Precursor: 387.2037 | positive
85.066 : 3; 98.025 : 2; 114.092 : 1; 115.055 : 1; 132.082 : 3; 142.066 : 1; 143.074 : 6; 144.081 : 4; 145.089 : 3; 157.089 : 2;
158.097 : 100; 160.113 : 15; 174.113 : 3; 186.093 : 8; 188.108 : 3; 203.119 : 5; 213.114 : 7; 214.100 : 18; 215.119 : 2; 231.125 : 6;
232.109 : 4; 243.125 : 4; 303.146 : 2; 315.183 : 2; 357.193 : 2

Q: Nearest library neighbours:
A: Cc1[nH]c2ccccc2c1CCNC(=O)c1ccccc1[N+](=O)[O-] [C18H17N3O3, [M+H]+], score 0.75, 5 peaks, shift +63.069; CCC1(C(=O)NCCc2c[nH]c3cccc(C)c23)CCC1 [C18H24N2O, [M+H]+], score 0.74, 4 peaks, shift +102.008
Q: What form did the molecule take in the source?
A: [M+H]+
Q: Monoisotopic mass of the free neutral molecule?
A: 386.1954
Q: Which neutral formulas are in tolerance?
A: C17H35FO4S2 (+0.9 ppm), C20H26N4O4 (+2.6 ppm), C16H32ClFN2O5 (-5.1 ppm); 75 CHNOPSFCl formulas within 10 ppm
Q: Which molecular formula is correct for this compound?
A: C20H26N4O4
Q: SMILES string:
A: C1CC(N(CCC(=O)O)C(=O)Cc2nnn(-c3ccc(C)cc3)c2C)CCO1
Q: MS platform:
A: Bruker timsTOF Pro 2
Q: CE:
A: 40 eV
Q: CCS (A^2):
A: 197.8
